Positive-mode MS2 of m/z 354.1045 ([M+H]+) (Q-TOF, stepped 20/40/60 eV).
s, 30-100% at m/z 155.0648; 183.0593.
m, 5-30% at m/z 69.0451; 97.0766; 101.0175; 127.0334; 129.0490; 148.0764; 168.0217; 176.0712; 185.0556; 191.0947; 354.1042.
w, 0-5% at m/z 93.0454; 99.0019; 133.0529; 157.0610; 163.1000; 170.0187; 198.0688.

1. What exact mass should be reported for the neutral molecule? 353.0965
2. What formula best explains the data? C16H20ClN3O2S
3. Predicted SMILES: CCn1ccnc1SC(C)C(=O)Nc1cc(C)c(Cl)cc1OC
